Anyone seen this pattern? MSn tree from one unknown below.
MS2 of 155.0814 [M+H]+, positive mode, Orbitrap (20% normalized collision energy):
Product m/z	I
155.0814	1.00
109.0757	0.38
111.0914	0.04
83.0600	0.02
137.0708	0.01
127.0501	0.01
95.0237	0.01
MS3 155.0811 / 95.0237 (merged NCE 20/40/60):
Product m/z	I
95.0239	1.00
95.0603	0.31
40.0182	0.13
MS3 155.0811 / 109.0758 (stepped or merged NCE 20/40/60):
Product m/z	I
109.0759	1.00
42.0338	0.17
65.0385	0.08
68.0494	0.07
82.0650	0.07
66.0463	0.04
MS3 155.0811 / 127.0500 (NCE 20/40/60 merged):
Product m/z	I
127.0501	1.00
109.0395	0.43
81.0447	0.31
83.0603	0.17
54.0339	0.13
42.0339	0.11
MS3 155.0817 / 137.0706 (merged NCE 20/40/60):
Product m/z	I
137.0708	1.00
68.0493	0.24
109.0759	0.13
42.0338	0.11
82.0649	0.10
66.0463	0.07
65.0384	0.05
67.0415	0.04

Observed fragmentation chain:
C7H11N2O2+, minus C3H8O gives C4H3N2O+
C7H11N2O2+, minus CH2O2 gives C6H9N2+
C7H11N2O2+, minus C2H4 gives C5H7N2O2+
C7H11N2O2+, minus H2O gives C7H9N2O+
Formula	C7H10N2O2
Smiles	Cc1cc(CC(=O)O)n(C)n1
